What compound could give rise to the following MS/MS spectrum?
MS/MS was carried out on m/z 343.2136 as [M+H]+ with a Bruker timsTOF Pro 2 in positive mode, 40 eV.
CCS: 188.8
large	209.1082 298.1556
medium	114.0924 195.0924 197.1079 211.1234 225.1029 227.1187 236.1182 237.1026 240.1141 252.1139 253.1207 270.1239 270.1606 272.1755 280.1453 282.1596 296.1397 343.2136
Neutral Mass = 342.2056
Precursor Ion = C19H27N4O2+
Fragments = 298.1556 C17H20N3O2+; 296.1397 C17H18N3O2+; 280.1453 C17H18N3O+; 252.1139 C15H14N3O+; 237.1026 C15H13N2O+; 211.1234 C14H15N2+; 209.1082 C14H13N2+; 114.0924 C6H12NO+
Neutral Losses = C2H7N (dimethylamine or ethylamine) to 298.1556
Formula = C19H26N4O2
Rdbe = 9
Smiles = C1C(c2nn(-c3ccccc3)cc2C(=O)NCC)CCCN1CCO
